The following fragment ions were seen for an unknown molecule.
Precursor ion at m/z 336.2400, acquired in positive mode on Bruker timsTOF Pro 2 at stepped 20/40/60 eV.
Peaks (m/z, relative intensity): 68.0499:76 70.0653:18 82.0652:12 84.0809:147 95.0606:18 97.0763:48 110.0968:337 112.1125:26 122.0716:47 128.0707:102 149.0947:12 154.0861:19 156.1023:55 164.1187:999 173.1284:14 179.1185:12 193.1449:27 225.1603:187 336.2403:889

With [M+H]+ as the ion type, we get M = 336.2400 - 1.0073 = 335.2327.
10 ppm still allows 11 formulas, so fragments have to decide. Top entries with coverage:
C14H30FN5O3 -1.6 ppm, 39%
C17H29N5O2 +1.8 ppm, 100%
C15H34N3O3P -3.1 ppm, 40%
C12H30ClN9 +4.3 ppm, 42%
C15H28F3N5 +9.1 ppm, 41%
C17H29N5O2 accounts for m/z 128.0707 as C6H10NO2+, something the runner-up C12H30ClN9 cannot do.
best_formula=C17H29N5O2 ppm_error=+1.8 rdbe=6
Fragment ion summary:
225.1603 C12H21N2O2+, loss of C5H9N3
164.1187 C9H14N3+, loss of C8H16N2O2
156.1023 C8H14NO2+, loss of C9H16N4
128.0707 C6H10NO2+, loss of C11H20N4
122.0716 C6H8N3+, loss of C11H22N2O2
110.0968 C7H12N+, loss of C10H18N4O2
97.0763 C5H9N2+, loss of C12H21N3O2
84.0809 C5H10N+, loss of C12H20N4O2; tetrahydropyridinium (piperidine type)
68.0499 C4H6N+, loss of C13H24N4O2
The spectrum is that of ethyl 4-{[2-(propan-2-yl)-5H,6H,7H,8H-[1,2,4]triazolo[1,5-a]pyridin-8-yl]amino}piperidine-1-carboxylate, C17H29N5O2, SMILES CCOC(=O)N1CCC(NC2CCCn3nc(C(C)C)nc32)CC1.
Be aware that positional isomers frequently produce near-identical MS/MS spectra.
